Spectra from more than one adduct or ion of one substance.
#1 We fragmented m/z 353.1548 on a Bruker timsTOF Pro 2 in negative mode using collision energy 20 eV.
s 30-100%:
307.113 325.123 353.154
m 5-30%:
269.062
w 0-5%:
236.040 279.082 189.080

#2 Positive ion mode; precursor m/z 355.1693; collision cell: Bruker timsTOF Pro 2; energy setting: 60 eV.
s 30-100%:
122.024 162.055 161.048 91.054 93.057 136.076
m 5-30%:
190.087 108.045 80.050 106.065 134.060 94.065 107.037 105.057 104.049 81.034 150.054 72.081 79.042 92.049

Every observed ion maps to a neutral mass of 354.1621 from 353.1548 as [M-H]-, 354.1620 from 355.1693 as [M+H]+.
{"formula": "C17H26N2O4S", "fragments": "from the [M+H]+ precursor, 190.087 C11H12NO2+; 162.055 C9H8NO2+; 161.048 C9H7NO2+; 136.076 C8H10NO+; 91.054 C7H7+", "smiles": "CCOc1ccc(S(=O)(=O)N(CC)CC)cc1NC(=O)C1CCC1", "name": "N-[5-(diethylsulfamoyl)-2-ethoxyphenyl]cyclobutanecarboxamide"}
